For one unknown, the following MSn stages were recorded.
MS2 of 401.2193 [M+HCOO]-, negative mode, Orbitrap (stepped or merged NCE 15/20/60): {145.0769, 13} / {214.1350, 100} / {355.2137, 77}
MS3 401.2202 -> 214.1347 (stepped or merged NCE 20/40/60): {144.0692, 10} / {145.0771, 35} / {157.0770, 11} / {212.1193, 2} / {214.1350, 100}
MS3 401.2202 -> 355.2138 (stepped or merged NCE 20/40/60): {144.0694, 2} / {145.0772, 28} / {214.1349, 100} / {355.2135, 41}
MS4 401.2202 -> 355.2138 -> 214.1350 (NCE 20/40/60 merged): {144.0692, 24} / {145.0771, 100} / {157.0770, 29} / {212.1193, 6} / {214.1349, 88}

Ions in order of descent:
C21H29N4O4- -(C8H13NO4)-> C13H16N3-
C21H29N4O4- -(CH2O2)-> C20H27N4O2- -(C7H11NO2)-> C13H16N3-
formula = C20H28N4O2
smiles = CCNC(=O)CCCC(=O)N1CCCC(c2nc3ccc(C)cc3[nH]2)C1
